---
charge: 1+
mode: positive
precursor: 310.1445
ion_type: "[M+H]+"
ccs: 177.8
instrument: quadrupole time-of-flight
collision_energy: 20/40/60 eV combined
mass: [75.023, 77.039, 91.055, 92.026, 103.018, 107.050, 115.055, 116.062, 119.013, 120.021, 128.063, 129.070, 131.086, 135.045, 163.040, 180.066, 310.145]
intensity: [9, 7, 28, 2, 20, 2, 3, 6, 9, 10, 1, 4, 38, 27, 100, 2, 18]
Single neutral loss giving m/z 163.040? C10H13N. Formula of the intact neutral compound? C19H19NO3. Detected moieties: ester; amide; methoxy; benzene ring. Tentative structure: COC(=O)c1ccc(C(=O)NC(c2ccccc2)C2CC2)cc1. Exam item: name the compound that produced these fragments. methyl 4-{[cyclopropyl(phenyl)methyl]carbamoyl}benzoate.
